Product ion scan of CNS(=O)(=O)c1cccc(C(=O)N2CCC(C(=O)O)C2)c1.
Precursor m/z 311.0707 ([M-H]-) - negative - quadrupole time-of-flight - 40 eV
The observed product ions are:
mz           int
=========================
267.083      9
213.033      7
203.119      2
196.008      4
170.028      22
93.997       100
64.970       6
